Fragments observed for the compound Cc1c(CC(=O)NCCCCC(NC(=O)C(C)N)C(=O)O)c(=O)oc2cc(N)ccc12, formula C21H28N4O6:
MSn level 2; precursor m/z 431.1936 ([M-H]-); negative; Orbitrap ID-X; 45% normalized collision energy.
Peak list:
(41.9981, 3) [CNO-]|(87.0560, 4) [C3H7N2O-]|(98.0242, 2) [C4H4NO2-]|(145.0978, 20) [C6H13N2O2-]|(146.0608, 17) [C9H8NO-]|
(172.1451, 32) [C8H18N3O-]|(188.0711, 100) [C11H10NO2-]|(198.1240, 3) [C9H16N3O2-]|(216.1346, 82) [C9H18N3O3-]|(242.1141, 2) [C10H16N3O4-]
